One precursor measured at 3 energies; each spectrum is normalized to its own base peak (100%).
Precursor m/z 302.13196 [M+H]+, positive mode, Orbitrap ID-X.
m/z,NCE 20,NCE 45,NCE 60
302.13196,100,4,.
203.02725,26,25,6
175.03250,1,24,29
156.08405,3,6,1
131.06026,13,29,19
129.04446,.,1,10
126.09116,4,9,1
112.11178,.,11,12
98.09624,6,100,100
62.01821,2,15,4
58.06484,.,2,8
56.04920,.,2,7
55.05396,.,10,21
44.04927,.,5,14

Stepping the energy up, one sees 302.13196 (C16H20N3OS+) lose its lead to 98.09624 (C6H12N+).
What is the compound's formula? C16H19N3OS
Proposed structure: O=C(CSc1ncnc2ccccc12)N1CCCCCC1
Library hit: 1-(azepan-1-yl)-2-(quinazolin-4-ylthio)ethanone
